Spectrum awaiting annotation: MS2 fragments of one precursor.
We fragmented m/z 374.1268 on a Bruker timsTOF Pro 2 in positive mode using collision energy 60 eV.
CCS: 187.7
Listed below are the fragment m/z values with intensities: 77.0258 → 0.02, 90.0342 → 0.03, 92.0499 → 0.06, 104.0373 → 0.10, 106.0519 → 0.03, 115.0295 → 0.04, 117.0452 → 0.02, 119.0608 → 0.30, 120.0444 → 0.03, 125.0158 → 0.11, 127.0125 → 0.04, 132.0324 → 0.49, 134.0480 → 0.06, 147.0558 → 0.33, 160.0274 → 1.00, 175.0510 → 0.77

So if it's [M+H]+, the molecule itself is 374.1268 - 1.0073 = 373.1195 Da.
Of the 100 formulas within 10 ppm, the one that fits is C19H20ClN3O3 (+0.5 ppm, RDBE 11).
Proposed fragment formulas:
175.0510 C9H7N2O2+, loss of C10H14ClNO
147.0558 C8H7N2O+, loss of C11H14ClNO2
125.0158 C7H6Cl+, loss of C12H15N3O3; chlorobenzyl
119.0608 C7H7N2+, loss of C12H14ClNO3
104.0373 C6H4N2+, loss of C13H17ClNO3
Candidate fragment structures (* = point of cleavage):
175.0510 *C(=O)c1cnn2c(OC)cccc12
147.0558 *c1cnn2c(OC)cccc12
125.0158 *Cc1ccc(Cl)cc1
119.0608 *c1cnn2c(*)cccc12
Compound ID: N-{2-[(4-chlorophenyl)methyl]-1-hydroxypropan-2-yl}-7-methoxypyrazolo[1,5-a]pyridine-3-carboxamide; molecular formula C19H20ClN3O3; SMILES COc1cccc2c(C(=O)NC(C)(CO)Cc3ccc(Cl)cc3)cnn12
